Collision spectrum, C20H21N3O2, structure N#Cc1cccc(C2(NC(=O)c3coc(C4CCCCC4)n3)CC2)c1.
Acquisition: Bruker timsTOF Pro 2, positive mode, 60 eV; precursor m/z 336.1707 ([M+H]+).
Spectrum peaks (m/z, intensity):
ProductMz: 79.055, 80.050, 81.070, 83.086, 89.039, 93.057, 93.070, 94.066, 95.086, 96.009, 115.055, 116.050, 140.050, 142.065, 150.092, 178.087
relative abundance: 11, 19, 13, 47, 15, 6, 12, 7, 34, 100, 93, 48, 52, 12, 39, 11
ion: C6H7+, C5H6N+, C6H9+, C6H11+, -, C6H7N+, -, C6H8N+, -, C4H2NO2+, C9H7+, C8H6N+, C10H6N+, C10H8N+, C9H12NO+, C10H12NO2+
Ion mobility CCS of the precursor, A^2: 192.1
